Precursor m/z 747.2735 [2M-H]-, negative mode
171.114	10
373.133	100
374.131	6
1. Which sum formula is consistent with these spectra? C18H22N4O3S
2. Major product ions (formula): 171.114 C8H15N2O2-
3. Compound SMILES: CCN(CC(=O)O)C1CC(NC(=O)Cc2csc(-c3cccnc3)n2)C1
4. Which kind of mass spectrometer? Bruker timsTOF Pro 2
5. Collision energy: 40 eV
6. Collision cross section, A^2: 262.0
